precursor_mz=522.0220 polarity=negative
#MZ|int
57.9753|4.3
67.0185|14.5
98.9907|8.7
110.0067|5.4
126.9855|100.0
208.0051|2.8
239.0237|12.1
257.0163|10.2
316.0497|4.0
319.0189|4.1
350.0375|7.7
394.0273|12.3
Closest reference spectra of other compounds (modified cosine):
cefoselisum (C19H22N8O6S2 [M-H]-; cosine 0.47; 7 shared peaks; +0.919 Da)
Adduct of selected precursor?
[M-H]-
What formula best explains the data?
C19H17N5O7S3
Which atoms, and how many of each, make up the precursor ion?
C19H16N5O7S3-
What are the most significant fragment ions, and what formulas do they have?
126.9855 C5H3O2S-, 110.0067 C5H4NS-, 98.9907 C4H3OS-, 67.0185 C4H3O-, 57.9753 CNS-
Which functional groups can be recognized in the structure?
carboxylic acid; amide; lactam; thioether; furan; thiazole
Canonical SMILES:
CON=C(C(=O)NC1C(=O)N2C(C(=O)O)=C(CSC(=O)c3ccco3)CSC12)c1csc(N)n1
Give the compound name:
Ceftiofur
MS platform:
Orbitrap ID-X
Which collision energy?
merged NCE 15/20/60
